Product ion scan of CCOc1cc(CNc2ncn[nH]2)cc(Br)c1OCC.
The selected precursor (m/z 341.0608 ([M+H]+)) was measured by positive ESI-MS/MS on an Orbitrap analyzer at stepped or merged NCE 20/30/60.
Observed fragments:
mz,intensity,formula
65.0384,3,
94.0412,2,
97.0507,6,C3H5N4+
200.9545,100,
228.9860,75,C9H10BrO2+
257.0172,70,C11H14BrO2+
341.0600,6,C13H18BrN4O2+
